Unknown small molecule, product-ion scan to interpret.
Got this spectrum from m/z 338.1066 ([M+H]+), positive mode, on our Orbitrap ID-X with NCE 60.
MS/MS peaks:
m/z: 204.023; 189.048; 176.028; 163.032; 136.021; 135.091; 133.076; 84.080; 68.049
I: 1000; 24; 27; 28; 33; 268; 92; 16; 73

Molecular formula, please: C17H15N5OS. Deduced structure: Cc1cc(C(=O)Nc2nc(-c3cccnc3)cs2)nc(C2CC2)n1.
